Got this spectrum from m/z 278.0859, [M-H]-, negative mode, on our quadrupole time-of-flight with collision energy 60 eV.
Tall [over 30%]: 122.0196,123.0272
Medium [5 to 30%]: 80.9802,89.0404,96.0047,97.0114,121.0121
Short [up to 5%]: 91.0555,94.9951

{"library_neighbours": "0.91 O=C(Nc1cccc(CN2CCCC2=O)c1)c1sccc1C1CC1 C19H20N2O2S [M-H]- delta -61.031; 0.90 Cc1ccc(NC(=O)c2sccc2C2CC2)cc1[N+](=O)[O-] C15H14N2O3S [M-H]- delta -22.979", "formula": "C14H17NO3S", "fragments": "123.0272 C7H7S-; 122.0196 C7H6S-; 97.0114 C5H5S-; 96.0047 C5H4S-; 80.9802 C4HS-", "smiles": "CC1(C(=O)O)CCN(C(=O)c2sccc2C2CC2)C1"}
